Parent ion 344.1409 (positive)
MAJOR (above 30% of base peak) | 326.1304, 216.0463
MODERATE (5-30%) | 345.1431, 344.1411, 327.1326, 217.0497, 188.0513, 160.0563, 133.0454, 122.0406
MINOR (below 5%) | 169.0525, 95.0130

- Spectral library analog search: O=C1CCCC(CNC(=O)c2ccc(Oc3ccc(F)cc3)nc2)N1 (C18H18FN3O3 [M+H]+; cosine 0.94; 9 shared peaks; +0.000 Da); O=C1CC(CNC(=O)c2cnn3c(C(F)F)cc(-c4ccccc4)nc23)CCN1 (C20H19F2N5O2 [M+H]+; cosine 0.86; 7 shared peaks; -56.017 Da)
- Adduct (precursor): [M+H]+
- Neutral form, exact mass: 343.1332
- Give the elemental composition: C18H18FN3O3
- Structure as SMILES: O=C1CCCC(CNC(=O)c2ccc(Oc3ccccc3F)nc2)N1
- Instrument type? Bruker timsTOF Pro 2
- Collision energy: 20/40/60 eV combined
- Collision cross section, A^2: 190.8
